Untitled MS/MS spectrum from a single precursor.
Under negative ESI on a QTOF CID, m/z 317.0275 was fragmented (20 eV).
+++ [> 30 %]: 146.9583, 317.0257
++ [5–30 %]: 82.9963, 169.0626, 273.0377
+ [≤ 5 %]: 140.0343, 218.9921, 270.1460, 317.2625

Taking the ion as [M-H]-, the neutral mass is 317.0275 + 1.0073 = 318.0348 Da.
Within 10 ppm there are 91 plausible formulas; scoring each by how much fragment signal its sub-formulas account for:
C10H14Cl2F2N2O3 -0.6 ppm, 99%
C11H14N2O5S2 +1.1 ppm, 99%
C7H10F3N4O5P +2.2 ppm, 99%
C9H19O6PS2 -4.1 ppm, 99%
C11H14N2O5S2 and C9H19O6PS2 explain the fragments about equally well. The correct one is C11H14N2O5S2 (+1.1 ppm, RDBE 6).
What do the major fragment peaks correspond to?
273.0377 C10H13N2O3S2-, loss of carbon dioxide (CO2)
218.9921 C6H7N2O3S2-, loss of C5H6O2
169.0626 C7H9N2O3-, loss of C4H4O2S2
146.9583 C4H3O2S2-, loss of C7H10N2O3
82.9963 C4H3S-, loss of C7H10N2O5S
Putative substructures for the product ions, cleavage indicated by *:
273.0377 *C1CC(NC(=O)CNS(=O)(=O)c2cccs2)C1
218.9921 *NC(=O)CNS(=O)(=O)c1cccs1
169.0626 *NCC(=O)NC1CC(C(=O)O)C1
146.9583 *S(=O)(=O)c1cccs1
Answer: C11H14N2O5S2, C(=O)(CNS(=O)(=O)c1cccs1)NC1CC(C(=O)O)C1
